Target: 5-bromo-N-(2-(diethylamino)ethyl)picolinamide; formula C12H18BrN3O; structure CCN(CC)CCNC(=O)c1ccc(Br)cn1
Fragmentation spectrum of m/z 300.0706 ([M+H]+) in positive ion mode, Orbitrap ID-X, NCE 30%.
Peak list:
74.096 6
100.112 3
182.956 3
226.982 100
300.071 3
